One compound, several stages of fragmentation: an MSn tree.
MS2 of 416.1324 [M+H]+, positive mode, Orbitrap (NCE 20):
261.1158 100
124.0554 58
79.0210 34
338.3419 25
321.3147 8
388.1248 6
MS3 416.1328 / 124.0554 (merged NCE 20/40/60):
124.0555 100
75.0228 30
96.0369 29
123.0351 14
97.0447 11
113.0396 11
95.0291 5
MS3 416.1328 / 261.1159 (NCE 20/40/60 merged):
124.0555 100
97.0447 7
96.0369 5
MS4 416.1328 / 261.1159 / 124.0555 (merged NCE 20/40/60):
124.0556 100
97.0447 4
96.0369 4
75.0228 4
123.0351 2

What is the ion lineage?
C22H23FNO4S+, minus C15H16O4S gives C7H7FN+
FORMULA: C22H22FNO4S
SMILES: Cc1ccc(S(=O)(=O)N(CC(O)COc2ccccc2)c2ccc(F)cc2)cc1
